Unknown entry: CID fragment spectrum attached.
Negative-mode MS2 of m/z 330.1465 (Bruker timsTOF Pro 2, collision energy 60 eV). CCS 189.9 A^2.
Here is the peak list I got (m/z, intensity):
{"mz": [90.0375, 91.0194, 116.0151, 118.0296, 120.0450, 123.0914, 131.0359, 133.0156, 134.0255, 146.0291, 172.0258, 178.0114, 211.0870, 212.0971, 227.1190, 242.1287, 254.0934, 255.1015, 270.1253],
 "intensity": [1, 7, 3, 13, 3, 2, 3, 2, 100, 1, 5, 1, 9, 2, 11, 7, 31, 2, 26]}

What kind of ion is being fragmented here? [M-H]-
Mass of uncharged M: 331.1532
Ion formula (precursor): C17H20N3O4-
Assign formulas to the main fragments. 270.1253 C15H16N3O2-, 254.0934 C14H12N3O2-, 134.0255 C7H4NO2-
How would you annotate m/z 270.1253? C15H16N3O2-
Q: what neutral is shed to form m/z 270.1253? C2H4O2
Formula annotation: C17H21N3O4
Calc. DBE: 9
Substructure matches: carboxylic acid; amide; methoxy; benzene ring; pyrazole
Canonical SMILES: COc1cc(NC(=O)c2cc(C(C)(C)C)nn2C)ccc1C(=O)O
